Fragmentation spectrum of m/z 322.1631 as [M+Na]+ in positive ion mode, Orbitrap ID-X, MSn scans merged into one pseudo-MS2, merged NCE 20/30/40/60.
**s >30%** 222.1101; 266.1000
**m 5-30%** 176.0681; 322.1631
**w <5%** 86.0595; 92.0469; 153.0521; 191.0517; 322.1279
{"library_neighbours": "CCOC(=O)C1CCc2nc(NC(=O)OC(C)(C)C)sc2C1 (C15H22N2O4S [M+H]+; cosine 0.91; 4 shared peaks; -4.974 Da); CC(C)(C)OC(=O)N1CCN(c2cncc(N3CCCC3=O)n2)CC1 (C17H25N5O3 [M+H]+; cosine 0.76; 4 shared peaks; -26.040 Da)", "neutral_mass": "299.1733", "formula": "C15H25NO5", "neutral_losses": "C4H8 (butene) to 266.1000, C5H8O2 (a Boc group, as isobutene + CO2) to 222.1101", "rdbe": "4", "smiles": "C(C)(C(=O)OCC)C(=O)C1CCCN1C(=O)OC(C)(C)C"}
